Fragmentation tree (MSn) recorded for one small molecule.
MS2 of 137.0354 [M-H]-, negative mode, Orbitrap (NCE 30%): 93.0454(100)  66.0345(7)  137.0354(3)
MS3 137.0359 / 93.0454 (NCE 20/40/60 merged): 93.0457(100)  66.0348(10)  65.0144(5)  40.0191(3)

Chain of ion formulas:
C6H5N2O2-, minus CO2 gives C5H5N2-
1. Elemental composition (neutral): C6H6N2O2
2. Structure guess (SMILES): n1c[nH]c(C=CC(=O)O)c1
3. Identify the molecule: urocanic acid
4. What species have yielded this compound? Homo sapiens
